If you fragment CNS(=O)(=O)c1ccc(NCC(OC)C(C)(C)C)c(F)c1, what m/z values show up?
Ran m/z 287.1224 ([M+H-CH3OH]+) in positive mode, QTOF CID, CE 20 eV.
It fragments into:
Peak m/z	Abund	assignment
136.056	21	C8H7FN+
152.049	4
152.052	4
200.018	82	C8H7FNO2S+
217.038	4
217.045	23	C8H10FN2O2S+
231.060	100	C9H12FN2O2S+
232.057	5
232.068	3	C9H13FN2O2S+
233.060	3
234.058	2	C12H12NO2S+
287.123	25	C13H20FN2O2S+
CCS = 171.2
